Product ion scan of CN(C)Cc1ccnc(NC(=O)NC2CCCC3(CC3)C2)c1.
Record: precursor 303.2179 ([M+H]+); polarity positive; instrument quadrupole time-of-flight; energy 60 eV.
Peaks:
67.055 (7, C5H7+), 78.034 (33, C5H4N+), 79.054 (4, C6H7+), 80.050 (5, C5H6N+), 81.071 (3, C6H9+), 95.061 (100, C5H7N2+), 107.062 (6, C6H7N2+), 108.069 (10, C6H8N2+), 121.041 (20, C6H5N2O+), 133.040 (4, C7H5N2O+)
Collision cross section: 184.4
